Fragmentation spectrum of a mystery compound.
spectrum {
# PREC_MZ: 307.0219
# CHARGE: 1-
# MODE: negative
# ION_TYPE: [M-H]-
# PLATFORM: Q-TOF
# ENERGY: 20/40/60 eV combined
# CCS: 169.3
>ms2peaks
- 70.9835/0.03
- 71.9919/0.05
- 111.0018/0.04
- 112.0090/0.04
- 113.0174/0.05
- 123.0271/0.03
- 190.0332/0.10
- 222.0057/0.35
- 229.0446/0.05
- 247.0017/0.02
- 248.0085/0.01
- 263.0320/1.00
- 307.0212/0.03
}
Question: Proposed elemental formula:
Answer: C13H12N2O3S2
Question: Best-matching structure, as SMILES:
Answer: O=C(O)c1csc(CNC(=O)c2sccc2C2CC2)n1
Question: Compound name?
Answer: 2-{[(3-cyclopropylthiophen-2-yl)formamido]methyl}-1,3-thiazole-4-carboxylic acid
